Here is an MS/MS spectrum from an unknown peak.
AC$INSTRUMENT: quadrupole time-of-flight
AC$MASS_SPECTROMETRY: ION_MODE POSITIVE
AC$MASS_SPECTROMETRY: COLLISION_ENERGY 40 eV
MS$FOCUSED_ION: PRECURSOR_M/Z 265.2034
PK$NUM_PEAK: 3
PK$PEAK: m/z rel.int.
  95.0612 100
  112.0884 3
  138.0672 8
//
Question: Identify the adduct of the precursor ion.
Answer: [M+H]+
Question: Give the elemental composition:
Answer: C14H24N4O
Question: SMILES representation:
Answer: CC(NC(=O)NCc1nccn1C)C1CCCCC1
